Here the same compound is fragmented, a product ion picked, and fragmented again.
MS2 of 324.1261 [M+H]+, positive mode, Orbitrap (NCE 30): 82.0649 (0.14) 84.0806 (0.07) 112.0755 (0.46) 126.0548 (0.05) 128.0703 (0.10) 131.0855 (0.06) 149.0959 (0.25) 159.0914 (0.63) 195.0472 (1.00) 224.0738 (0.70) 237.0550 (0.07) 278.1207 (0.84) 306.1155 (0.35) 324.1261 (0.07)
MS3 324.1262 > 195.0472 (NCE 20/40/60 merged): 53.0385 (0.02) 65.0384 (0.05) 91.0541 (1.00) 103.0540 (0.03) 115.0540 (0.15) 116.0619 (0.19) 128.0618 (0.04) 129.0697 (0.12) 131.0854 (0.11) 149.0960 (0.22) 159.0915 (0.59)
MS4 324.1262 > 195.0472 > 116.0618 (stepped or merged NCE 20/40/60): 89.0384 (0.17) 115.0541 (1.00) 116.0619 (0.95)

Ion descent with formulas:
C16H22NO4S+ -(C6H11NO2)-> C10H11O2S+ -(CH3O2S)-> C9H8+
Formula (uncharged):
C16H21NO4S
Deduced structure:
O=C(O)C1CCN(S(=O)(=O)c2ccc3c(c2)CCCC3)CC1
